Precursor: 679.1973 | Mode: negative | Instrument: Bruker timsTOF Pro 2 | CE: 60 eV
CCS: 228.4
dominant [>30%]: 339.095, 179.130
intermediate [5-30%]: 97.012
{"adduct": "[2M-H]-", "formula": "C14H20N4O2S2", "fragments": "179.130 C9H15N4-, 97.012 C5H5S-", "rdbe": "7", "smiles": "CCN1CCN(S(=O)(=O)c2ccc(C)s2)CC1c1ncc[nH]1"}
